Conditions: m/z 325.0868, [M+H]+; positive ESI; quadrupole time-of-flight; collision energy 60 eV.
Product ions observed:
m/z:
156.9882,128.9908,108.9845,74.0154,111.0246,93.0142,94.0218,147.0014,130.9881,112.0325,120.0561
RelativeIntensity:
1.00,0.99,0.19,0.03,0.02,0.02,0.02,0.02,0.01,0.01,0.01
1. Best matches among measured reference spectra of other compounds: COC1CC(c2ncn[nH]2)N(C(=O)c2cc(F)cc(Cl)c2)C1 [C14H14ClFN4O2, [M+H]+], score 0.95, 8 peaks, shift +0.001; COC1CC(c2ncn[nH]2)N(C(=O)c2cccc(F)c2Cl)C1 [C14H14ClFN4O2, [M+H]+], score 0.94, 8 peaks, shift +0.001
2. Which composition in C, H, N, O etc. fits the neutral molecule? C14H14ClFN4O2
3. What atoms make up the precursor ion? C14H15ClFN4O2+
4. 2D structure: COC1CC(c2ncn[nH]2)N(C(=O)c2ccc(F)cc2Cl)C1
